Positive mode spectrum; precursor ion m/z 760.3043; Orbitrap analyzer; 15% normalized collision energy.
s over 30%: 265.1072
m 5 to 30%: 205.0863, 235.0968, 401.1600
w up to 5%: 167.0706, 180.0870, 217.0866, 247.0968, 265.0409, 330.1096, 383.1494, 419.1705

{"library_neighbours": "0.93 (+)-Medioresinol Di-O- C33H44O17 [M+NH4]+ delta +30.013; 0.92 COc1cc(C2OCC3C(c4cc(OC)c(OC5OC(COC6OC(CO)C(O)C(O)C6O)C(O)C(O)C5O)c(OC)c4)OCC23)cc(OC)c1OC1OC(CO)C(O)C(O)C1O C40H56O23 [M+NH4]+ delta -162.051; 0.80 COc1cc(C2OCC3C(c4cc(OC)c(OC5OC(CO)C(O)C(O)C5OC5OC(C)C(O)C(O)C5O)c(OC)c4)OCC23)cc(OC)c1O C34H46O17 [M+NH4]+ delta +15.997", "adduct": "[M+NH4]+", "neutral_mass": "742.2684", "formula": "C34H46O18", "precursor_ion": "C34H50NO18+", "fragments": "419.1705 C22H27O8+, 401.1600 C22H25O7+, 265.1072 C14H17O5+, 235.0968 C13H15O4+, 205.0863 C12H13O3+", "class": "Lignan glycosides", "name": "Liriodendrin", "smiles": "COc1cc(C2OCC3C(c4cc(OC)c(OC5OC(CO)C(O)C(O)C5O)c(OC)c4)OCC23)cc(OC)c1OC1OC(CO)C(O)C(O)C1O", "reported_from": "Eleutherococcus senticosus, Viscum album and others"}
